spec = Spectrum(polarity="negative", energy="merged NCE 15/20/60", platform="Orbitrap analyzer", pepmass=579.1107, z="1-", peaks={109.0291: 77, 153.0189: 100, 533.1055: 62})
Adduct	[M+HCOO]-
Neutral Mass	534.1140
Formula	C22H27ClO13
Fragments	533.1055 C22H26ClO13-; 153.0189 C7H5O4-; 109.0291 C6H5O2-
Class	Organic oxygen compounds > Organooxygen compounds > Carbohydrates and carbohydrate conjugates
Groups	ester, phenol, alcohol, glycoside, benzene ring
Smiles	O=C(OC1C2CC3OCC(O)(C1Cl)C2C(OC1OC(CO)C(O)C(O)C1O)O3)c1ccc(O)c(O)c1
